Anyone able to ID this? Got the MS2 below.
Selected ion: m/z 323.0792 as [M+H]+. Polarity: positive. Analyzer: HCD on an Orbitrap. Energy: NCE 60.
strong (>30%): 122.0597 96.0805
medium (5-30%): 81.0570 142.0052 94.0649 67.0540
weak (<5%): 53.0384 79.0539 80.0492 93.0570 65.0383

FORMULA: C15H15ClN2O4
SMILES: c1(Cl)cc(NC(=O)c2cc(C)[nH]c2C)ccc1OCC(=O)O
NAME: 2-[2-chloro-4-(2,5-dimethyl-1H-pyrrole-3-amido)phenoxy]acetic acid
